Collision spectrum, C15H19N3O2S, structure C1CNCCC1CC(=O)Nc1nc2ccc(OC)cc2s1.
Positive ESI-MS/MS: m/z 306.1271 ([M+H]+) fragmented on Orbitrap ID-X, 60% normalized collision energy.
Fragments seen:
strong (>30%): 82.0648 [C5H8N+] 126.0911 [C7H12NO+] 166.0194 [C7H6N2OS+] 181.0429 [C8H9N2OS+]
medium (5-30%): 83.0489 [C5H7O+]
weak (<5%): 138.0244 [C6H6N2S+]
